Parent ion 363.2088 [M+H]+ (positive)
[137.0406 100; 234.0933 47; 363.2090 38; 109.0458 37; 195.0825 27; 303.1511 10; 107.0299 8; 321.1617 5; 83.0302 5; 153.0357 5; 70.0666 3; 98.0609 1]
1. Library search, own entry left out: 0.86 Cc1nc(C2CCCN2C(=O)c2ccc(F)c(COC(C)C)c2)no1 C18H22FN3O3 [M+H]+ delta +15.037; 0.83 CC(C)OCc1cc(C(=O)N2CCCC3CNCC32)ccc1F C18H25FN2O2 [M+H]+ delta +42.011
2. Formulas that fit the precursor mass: C20H27FN2O3 (+2.6 ppm), C16H26N8S (+3.9 ppm), C18H26F4N2O (+9.4 ppm); 41 CHNOPSFCl formulas within 10 ppm
3. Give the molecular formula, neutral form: C20H27FN2O3
4. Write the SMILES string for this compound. CC(C)OCc1cc(C(=O)N2CCC(C(=O)N3CCCC3)C2)ccc1F
5. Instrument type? Bruker timsTOF Pro 2
6. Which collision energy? 20/40/60 eV combined
7. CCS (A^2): 193.0
